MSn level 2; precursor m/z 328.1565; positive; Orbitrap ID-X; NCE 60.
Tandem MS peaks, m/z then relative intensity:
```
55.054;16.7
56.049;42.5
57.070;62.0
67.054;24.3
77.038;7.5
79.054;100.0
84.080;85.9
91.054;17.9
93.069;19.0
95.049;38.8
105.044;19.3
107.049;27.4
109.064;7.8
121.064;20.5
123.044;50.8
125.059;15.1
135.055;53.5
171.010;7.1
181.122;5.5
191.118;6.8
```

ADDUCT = [M+H]+
NEUTRAL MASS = 327.1504
PRECURSOR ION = C16H26NO4S+
FRAGMENTS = 84.080 C5H10N+; 79.054 C6H7+; 57.070 C4H9+
DIAGNOSTIC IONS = 77.038 = phenyl, 57.070 = butyl cation
FORMULA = C16H25NO4S
RDBE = 5
GROUPS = sulfonamide; benzene ring
SMILES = CCCCOc1ccc(S(=O)(=O)NCC2CCCO2)cc1C
NAME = [(4-butoxy-3-methylphenyl)sulfonyl](oxolan-2-ylmethyl)amine
